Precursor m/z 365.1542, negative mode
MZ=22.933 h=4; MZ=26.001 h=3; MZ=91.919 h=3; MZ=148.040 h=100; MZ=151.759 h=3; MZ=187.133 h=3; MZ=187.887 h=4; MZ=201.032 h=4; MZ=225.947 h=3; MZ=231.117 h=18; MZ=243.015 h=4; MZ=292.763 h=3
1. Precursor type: [M-H]-
2. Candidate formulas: C12H25F3N2O7 (+0.2 ppm), C18H26N2O4S (+0.4 ppm), C18H32ClFS2 (-0.9 ppm), C11H21ClF2N10 (+2.1 ppm), C17H29F2O2PS (+5.7 ppm); 74 CHNOPSFCl formulas within 10 ppm
3. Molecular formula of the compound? C18H26N2O4S
4. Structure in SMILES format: O=C(Cc1ccc(O)cc1)N1CCCC(S(=O)(=O)NC2CCCC2)C1
5. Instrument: Bruker timsTOF Pro 2
6. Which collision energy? stepped 20/40/60 eV
7. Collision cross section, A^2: 188.6
